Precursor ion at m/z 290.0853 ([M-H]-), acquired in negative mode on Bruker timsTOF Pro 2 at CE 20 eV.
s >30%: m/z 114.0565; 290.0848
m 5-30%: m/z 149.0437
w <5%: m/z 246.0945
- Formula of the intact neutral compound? C15H17NO3S
- Output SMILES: c1cccc2c1C(C(=O)N1CCC(C(=O)O)C1)SCC2
